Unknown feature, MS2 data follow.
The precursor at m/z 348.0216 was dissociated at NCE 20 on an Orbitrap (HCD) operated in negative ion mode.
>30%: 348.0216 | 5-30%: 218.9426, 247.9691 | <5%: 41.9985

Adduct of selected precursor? [M-H]-. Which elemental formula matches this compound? C11H16IN3O2. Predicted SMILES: CC(C)(C)OC(=O)N1CCc2nc(I)[nH]c2C1.
